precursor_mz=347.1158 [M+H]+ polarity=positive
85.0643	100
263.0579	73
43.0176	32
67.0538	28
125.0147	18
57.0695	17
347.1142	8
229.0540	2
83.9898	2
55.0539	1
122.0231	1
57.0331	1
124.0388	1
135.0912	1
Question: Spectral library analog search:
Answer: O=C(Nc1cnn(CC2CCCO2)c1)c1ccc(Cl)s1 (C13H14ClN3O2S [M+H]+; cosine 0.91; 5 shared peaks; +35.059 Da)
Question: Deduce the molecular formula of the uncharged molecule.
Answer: C18H19ClN2O3
Question: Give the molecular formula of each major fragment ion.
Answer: 263.0579 C13H12ClN2O2+; 125.0147 C7H6Cl+; 85.0643 C5H9O+; 67.0538 C5H7+; 57.0695 C4H9+; 43.0176 C2H3O+
Question: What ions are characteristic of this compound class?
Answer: 125.0147 = chlorobenzyl; 57.0695 = butyl cation
Question: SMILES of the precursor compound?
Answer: O=C(NCc1ccc(Cl)cc1)c1ccc(OCC2CCCO2)nc1
Question: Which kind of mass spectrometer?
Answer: Orbitrap ID-X
Question: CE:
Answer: NCE 30
